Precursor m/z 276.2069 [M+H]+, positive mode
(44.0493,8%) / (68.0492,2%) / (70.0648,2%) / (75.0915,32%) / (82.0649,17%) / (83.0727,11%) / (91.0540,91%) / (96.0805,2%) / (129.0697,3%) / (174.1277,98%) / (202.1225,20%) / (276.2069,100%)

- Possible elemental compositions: C16H25N3O (-0.5 ppm), C13H26FN3O2 (-4.7 ppm)
- What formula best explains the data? C16H25N3O
- Fragment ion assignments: 202.1225 C13H16NO+, 174.1277 C12H16N+, 91.0540 C7H7+, 82.0649 C5H8N+, 75.0915 C3H11N2+
- How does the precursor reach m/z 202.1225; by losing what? C3H10N2
- Identify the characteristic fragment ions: 91.0540 = benzyl/tropylium
- SMILES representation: CN(C)N(C)C(=O)C1(Cc2ccccc2)CCCNC1
- Instrument: Orbitrap ID-X
- Collision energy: NCE 20/30/60 merged
